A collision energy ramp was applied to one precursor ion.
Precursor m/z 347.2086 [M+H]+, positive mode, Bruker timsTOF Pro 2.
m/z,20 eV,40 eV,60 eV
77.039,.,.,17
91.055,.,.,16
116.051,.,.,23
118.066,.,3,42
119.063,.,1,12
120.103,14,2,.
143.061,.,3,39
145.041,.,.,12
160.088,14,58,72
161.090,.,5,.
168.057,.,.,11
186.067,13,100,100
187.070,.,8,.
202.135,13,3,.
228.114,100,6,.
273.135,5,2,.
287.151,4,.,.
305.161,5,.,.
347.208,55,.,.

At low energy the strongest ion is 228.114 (C13H14N3O+), but at high energy 186.067 (C10H8N3O+) outgrows it.
For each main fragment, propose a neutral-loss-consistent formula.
228.114 C13H14N3O+; 202.135 C12H16N3+; 186.067 C10H8N3O+; 168.057 C10H6N3+; 160.088 C9H10N3+; 143.061 C9H7N2+; 120.103 C5H14NO2+; 77.039 C6H5+
Elemental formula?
C18H26N4O3
Candidate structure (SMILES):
COCCC(CO)NC(=O)Nc1cc(-c2ccccc2)nn1C(C)C
